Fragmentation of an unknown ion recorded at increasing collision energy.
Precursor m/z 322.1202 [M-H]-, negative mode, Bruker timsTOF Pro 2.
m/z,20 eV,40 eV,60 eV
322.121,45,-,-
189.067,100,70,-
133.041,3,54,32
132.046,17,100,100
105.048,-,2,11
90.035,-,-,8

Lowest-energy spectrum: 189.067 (C10H9N2O2-) on top. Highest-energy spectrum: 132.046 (C8H6NO-) on top.
FRAGMENTS: 189.067 C10H9N2O2-, 133.041 C7H5N2O-, 132.046 C8H6NO-
FORMULA: C18H17N3O3
SMILES: CCC(=O)Nc1ccc(NC(=O)c2cc3nc(C)ccc3o2)cc1
